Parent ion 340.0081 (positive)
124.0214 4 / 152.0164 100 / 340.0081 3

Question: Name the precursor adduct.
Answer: [M+H]+
Question: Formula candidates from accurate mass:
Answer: C11H10N5O2PS2 (-1.6 ppm), C14H11Cl2N3OS (+2.5 ppm), C12H4ClF6N3 (+3.0 ppm); 51 CHNOPSFCl formulas within 5 ppm
Question: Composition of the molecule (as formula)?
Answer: C14H11Cl2N3OS
Question: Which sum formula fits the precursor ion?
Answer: C14H12Cl2N3OS+
Question: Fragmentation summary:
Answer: 152.0164 C7H6NOS+; 124.0214 C6H6NS+
Question: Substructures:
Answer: amide, thioether, benzene ring, pyridine, aryl chloride
Question: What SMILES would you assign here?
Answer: O=C(CSc1ccccn1)NN=Cc1ccc(Cl)c(Cl)c1
Question: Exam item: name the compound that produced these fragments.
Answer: N'-(3,4-dichlorobenzylidene)-2-(2-pyridinylsulfanyl)acetohydrazide
Question: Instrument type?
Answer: Orbitrap ID-X
Question: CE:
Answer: NCE 20
